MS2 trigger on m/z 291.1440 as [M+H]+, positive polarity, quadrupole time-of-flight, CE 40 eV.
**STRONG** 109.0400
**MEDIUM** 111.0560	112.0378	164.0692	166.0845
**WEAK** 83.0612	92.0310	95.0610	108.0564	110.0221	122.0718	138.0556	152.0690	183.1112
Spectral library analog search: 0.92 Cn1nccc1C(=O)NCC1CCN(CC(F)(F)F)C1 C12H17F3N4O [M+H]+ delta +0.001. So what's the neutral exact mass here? 290.1354. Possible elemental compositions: C14H26O2S2 (-2.4 ppm), C12H17F3N4O (+4.4 ppm), C11H19FN4O4 (-8.0 ppm), C17H22O2S (+9.2 ppm); 21 CHNOPSFCl formulas within 10 ppm. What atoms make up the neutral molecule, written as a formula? C12H17F3N4O. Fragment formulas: 166.0845 C7H11F3N+; 111.0560 C5H7N2O+; 109.0400 C5H5N2O+. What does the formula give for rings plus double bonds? 5. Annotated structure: Cc1cc(C(=O)NCC2CCN(CC(F)(F)F)C2)n[nH]1.
